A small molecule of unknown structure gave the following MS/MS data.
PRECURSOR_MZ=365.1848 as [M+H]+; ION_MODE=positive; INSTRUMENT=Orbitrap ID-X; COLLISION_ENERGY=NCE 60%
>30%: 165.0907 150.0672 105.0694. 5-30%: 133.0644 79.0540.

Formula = C22H24N2O3
Smiles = O=c1nc(C)n(CCc2ccc(OC)c(OC)c2)c(C)c1-c1ccccc1
